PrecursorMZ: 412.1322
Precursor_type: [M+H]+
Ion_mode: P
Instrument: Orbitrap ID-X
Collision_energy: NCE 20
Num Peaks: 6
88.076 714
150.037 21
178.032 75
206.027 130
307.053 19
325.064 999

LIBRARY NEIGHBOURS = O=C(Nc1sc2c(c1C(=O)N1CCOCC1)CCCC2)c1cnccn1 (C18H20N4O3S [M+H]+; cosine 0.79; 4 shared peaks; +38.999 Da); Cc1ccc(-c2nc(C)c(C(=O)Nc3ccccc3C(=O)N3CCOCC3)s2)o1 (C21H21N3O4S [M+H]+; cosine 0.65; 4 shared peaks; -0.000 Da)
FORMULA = C21H21N3O4S
NEUTRAL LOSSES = C4H9NO (morpholine) to 325.064
SMILES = O=C(CN1C(=O)CSc2ccccc21)Nc1ccccc1C(=O)N1CCOCC1
